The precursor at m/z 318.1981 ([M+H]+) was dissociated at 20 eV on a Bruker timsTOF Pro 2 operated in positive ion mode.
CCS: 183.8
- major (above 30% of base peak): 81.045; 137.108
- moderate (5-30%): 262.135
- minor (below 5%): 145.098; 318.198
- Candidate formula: C18H24FN3O
- Putative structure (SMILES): N1(Cc2cnn(C(C)(C)C)c2)CCOC(c2cccc(F)c2)C1
